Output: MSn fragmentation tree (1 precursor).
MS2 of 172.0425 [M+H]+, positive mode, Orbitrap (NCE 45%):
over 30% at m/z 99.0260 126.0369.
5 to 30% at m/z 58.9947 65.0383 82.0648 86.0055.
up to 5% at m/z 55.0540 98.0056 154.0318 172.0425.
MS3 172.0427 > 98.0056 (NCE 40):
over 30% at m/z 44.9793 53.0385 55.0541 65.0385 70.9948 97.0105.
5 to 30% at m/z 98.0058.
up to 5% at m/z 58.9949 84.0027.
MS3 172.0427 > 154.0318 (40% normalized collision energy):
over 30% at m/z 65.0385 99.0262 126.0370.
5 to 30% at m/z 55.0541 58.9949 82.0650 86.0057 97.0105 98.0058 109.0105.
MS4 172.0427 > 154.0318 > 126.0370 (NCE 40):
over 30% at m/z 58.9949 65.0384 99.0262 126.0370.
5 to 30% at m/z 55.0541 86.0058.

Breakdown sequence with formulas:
C7H10NO2S+ -(C3H6O2)-> C4H4NS+
C7H10NO2S+ -(H2O)-> C7H8NOS+ -(CO)-> C6H8NS+
Chemical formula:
C7H9NO2S
Translate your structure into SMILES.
CC(C)c1scnc1C(=O)O
